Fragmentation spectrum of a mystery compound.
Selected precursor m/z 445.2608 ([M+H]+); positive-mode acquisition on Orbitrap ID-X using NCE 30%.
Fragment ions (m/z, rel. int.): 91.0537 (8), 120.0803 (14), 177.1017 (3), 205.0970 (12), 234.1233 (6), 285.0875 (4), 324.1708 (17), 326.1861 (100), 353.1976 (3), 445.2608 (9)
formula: C27H32N4O2
groups: amide, tertiary amine, benzene ring, pyrimidine
smiles: Cc1ccc(NC(=O)Cn2c(C(C)C)nc3c(c2=O)CN(Cc2ccccc2)CC3)cc1C
